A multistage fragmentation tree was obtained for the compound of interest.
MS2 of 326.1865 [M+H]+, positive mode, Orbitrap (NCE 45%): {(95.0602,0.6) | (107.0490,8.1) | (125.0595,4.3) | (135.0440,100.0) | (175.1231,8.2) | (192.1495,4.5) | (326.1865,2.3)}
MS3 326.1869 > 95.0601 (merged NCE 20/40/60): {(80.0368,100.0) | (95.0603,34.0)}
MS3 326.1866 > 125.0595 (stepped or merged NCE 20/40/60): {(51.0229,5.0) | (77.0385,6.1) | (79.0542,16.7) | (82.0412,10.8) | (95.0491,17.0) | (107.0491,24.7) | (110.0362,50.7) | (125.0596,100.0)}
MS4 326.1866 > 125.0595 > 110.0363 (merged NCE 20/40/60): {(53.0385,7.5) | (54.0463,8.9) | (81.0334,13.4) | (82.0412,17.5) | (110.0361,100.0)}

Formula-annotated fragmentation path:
C19H24N3O2+ -(C14H17NO2)-> C5H7N2+
Formula: C19H23N3O2
Smiles: Cc1ccc(O)cc1C(=O)N1CCCC2c3ncn(C)c3CCC21
